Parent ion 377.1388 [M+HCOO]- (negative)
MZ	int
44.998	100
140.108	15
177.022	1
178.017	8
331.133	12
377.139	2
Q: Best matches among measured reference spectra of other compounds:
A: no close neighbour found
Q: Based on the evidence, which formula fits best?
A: C17H21ClN4O
Q: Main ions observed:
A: 331.133 C17H20ClN4O-; 178.017 C8H5ClN3-; 140.108 C8H14NO-
Q: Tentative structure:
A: CC(C)(C)NC(=O)C1CCN(c2cnc3cc(Cl)ccc3n2)C1
Q: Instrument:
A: Orbitrap ID-X, MSn scans merged into one pseudo-MS2
Q: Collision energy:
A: merged NCE 15/20/40/60
